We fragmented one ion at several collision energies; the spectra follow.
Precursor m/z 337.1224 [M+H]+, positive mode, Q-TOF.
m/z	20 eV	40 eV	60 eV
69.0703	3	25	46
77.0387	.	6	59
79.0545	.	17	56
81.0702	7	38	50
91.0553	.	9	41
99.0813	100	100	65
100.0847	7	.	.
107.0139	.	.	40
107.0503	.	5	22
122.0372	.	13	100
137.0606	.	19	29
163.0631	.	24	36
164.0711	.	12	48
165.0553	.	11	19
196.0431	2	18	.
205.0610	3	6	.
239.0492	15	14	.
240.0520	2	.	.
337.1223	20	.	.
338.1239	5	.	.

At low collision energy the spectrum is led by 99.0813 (C6H11O+); at high energy, 122.0372 (C7H6O2+) takes over.
Formula	C16H20N2O4S
Name	2-(3,5-dimethoxyphenyl)-5-{[(oxan-4-yl)methyl]sulfanyl}-1,3,4-oxadiazole
Smiles	c1(-c2cc(OC)cc(OC)c2)nnc(SCC2CCOCC2)o1
